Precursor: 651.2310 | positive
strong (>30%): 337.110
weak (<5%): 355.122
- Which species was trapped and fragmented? [2M+Na]+
- Molecular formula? C16H18N4OS
- Determine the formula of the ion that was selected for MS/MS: C32H36N8NaO2S2+
- RDBE: 10
- Which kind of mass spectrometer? Bruker timsTOF Pro 2
- CE: 40 eV
- Collision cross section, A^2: 263.2
